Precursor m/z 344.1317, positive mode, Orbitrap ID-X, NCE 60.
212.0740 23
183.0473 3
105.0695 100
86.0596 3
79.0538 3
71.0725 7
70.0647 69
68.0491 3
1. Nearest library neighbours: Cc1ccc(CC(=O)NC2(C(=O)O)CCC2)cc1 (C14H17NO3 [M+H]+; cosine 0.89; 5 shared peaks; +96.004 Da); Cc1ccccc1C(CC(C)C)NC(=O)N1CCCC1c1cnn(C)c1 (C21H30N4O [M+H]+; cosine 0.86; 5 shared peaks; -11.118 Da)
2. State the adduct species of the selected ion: [M+H]+
3. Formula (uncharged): C19H21NO3S
4. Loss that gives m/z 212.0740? C9H8O
5. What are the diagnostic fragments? 70.0647 = pyrrolinium (proline/pyrrolidine immonium)
6. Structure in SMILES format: c1ccc(S(=O)(=O)C2CCN(C(=O)Cc3cccc(C)c3)C2)cc1
